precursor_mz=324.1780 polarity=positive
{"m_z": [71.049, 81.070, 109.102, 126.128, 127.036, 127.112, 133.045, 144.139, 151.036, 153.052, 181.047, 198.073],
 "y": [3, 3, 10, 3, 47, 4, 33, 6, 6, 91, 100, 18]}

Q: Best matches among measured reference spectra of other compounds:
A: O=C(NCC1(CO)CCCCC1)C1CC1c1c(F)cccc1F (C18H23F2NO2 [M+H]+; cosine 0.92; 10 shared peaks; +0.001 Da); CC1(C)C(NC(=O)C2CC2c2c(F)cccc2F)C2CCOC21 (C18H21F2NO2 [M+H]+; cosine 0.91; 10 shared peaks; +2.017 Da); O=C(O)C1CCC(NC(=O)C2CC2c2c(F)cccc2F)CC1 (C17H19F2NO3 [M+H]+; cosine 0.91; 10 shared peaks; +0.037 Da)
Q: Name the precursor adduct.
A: [M+H]+
Q: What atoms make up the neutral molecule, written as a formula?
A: C18H23F2NO2
Q: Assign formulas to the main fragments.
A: 181.047 C10H7F2O+; 153.052 C9H7F2+; 127.036 C7H5F2+
Q: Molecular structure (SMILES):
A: CC(CCC1CCCO1)NC(=O)C1CC1c1c(F)cccc1F
Q: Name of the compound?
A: 2-(2,6-difluorophenyl)-N-[4-(oxolan-2-yl)butan-2-yl]cyclopropane-1-carboxamide
Q: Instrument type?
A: Bruker timsTOF Pro 2
Q: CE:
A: 40 eV
Q: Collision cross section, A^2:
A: 178.0
